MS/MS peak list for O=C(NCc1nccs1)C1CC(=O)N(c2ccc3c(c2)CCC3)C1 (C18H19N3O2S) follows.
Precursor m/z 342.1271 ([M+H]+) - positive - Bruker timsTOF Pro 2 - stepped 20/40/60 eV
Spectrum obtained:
(146.097 100)[C10H12N+] (197.038 29) (342.128 22)[C18H20N3O2S+]
(98.007 16)[C4H4NS+] (118.071 6) (115.055 5)[C9H7+]
(91.055 5)[C7H7+] (158.060 4)[C10H8NO+] (117.071 4)[C9H9+]
(200.107 3)[C13H14NO+] (130.066 3)[C9H8N+] (144.081 2)[C10H10N+]
CCS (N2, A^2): 176.4
